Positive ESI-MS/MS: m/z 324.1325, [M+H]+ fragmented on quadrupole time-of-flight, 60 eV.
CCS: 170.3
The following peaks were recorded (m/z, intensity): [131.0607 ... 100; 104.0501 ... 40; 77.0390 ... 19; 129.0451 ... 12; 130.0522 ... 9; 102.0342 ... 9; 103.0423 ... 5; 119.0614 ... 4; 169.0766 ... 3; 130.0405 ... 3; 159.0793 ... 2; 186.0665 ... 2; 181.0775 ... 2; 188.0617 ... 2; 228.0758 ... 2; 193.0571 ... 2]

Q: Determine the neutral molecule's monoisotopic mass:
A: 323.1245
Q: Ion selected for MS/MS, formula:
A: C16H17F3N3O+
Q: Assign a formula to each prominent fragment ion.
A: 131.0607 C8H7N2+, 130.0522 C8H6N2+, 129.0451 C8H5N2+, 77.0390 C6H5+
Q: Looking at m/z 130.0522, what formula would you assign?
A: C8H6N2+
Q: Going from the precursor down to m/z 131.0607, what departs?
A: C8H10F3NO
Q: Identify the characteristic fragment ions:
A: 77.0390 = phenyl
Q: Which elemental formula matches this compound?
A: C16H16F3N3O
Q: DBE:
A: 9
Q: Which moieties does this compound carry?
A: amide, benzene ring, trifluoromethyl
Q: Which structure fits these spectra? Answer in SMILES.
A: CC(C1CC1)N(CC(F)(F)F)C(=O)c1cnc2ccccc2n1
Q: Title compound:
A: N-(1-cyclopropylethyl)-N-(2,2,2-trifluoroethyl)quinoxaline-2-carboxamide
